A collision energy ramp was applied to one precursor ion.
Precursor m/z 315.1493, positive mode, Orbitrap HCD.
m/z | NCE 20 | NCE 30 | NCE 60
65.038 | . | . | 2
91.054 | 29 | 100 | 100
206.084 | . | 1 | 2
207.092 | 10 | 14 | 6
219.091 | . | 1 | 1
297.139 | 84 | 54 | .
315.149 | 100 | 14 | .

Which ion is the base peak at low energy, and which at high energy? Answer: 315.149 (C21H19N2O+) and 91.054 (C7H7+), respectively.
adduct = [M+H]+
fragments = 297.139 C21H17N2+, 207.092 C14H11N2+, 91.054 C7H7+
formula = C21H18N2O
smiles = OC(c1ccccc1)c1nc2ccccc2n1Cc1ccccc1
